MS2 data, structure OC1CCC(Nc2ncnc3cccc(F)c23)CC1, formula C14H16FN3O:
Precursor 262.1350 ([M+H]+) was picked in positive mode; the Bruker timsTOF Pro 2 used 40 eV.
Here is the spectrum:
**major (> 30 %)** 164.063 [C8H7FN3+]
**moderate (5–30 %)** 147.036 [C8H4FN2+]
**minor (≤ 5 %)** 81.071 [C6H9+]
